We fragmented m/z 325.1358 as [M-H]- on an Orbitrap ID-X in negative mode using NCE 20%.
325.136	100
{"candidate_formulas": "C19H19FN2O2 (+0.1 ppm), C11H23FN4O4S (+2.1 ppm), C11H26N4O3S2 (-4.8 ppm); 22 CHNOPSFCl formulas within 5 ppm", "formula": "C19H19FN2O2"}
